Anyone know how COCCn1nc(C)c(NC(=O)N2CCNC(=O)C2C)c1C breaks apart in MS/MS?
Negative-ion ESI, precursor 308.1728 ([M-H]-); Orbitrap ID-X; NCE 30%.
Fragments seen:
113.0715  999 "C5H9N2O-" / 41.9981  510 "CNO-" / 194.0929  238 "C9H12N3O2-" / 162.0666  207 "C8H8N3O-" / 84.0450  156 "C4H6NO-" / 136.0514  72 "C6H6N3O-" / 308.1724  64 "C14H22N5O3-"
